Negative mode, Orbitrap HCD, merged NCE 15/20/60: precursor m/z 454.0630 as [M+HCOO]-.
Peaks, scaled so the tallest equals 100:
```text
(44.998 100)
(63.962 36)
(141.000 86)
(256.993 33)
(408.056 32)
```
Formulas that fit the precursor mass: C18H19NO6S2 (-1.4 ppm), C16H11ClF3N7O (-4.3 ppm), C11H24NO9PS2 (+4.4 ppm); 115 CHNOPSFCl formulas within 5 ppm. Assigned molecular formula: C18H19NO6S2. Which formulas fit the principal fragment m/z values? 44.998 CHO2-. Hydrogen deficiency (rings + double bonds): 10. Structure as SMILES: O=S1(=O)CC(NCc2ccc3c(c2)OCO3)C(S(=O)(=O)c2ccccc2)C1.
